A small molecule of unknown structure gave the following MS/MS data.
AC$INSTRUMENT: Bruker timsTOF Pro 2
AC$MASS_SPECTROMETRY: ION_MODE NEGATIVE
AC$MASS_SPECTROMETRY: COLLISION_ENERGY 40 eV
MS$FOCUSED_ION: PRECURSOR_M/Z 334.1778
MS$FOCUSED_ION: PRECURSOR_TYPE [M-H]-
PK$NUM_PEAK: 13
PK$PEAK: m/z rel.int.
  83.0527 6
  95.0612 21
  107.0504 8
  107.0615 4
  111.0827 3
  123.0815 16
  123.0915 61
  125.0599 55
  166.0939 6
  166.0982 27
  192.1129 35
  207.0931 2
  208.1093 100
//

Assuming [M-H]-, what neutral mass results? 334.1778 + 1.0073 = 335.1851 Da.
Of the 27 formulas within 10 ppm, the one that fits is C17H25N3O4 (+1.7 ppm, RDBE 7).
Fragments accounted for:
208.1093 C10H14N3O2-, loss of C7H10O2
192.1129 C10H14N3O-, loss of C7H10O3
166.0982 C8H12N3O-, loss of C9H12O3
125.0599 C7H9O2-, loss of C10H15N3O2
123.0915 C7H11N2-, loss of C10H13NO4
123.0815 C8H11O-, loss of C9H13N3O3
107.0615 C6H7N2-, loss of C11H17NO4
107.0504 C7H7O-, loss of C10H17N3O3
95.0612 C5H7N2-, loss of C12H17NO4
Fragment-to-structure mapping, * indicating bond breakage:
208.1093 *OC(*)CNC(=O)c1c(C)nn(CC)c1C
192.1129 *C(*)CNC(=O)c1c(C)nn(CC)c1C
166.0982 *NC(=O)c1c(C)nn(CC)c1C
125.0599 *CCC1(*)CC(C(=O)O)C1
Formula C17H25N3O4 - structure CCn1nc(C)c(C(=O)NCC2CCC3(CC(C(=O)O)C3)O2)c1C.
